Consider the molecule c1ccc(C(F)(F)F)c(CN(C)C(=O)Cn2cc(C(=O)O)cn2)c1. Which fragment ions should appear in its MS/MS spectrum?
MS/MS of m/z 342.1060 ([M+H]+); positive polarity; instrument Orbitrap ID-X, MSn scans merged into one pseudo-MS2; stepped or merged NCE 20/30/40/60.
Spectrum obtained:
```
57.0135[0.08]
83.0291[0.15]
99.0229[0.05] C8H3+
109.0448[0.67] C7H6F+
135.0441[0.06]
150.0713[0.19] C9H9FN+
159.0416[1.00] C8H6F3+
342.1058[0.06] C15H15F3N3O3+
```
